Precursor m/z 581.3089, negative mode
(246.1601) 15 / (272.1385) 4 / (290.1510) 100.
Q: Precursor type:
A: [2M-H]-
Q: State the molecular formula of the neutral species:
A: C15H21N3O3
Q: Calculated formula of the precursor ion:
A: C30H41N6O6-
Q: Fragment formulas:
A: 290.1510 C15H20N3O3-; 272.1385 C15H18N3O2-; 246.1601 C14H20N3O-
Q: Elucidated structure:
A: Cc1nn(C)cc1C(=O)N1C(C(=O)O)CC2CCCCC21
Q: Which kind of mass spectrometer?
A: Bruker timsTOF Pro 2
Q: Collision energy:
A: 40 eV
Q: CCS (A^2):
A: 238.1
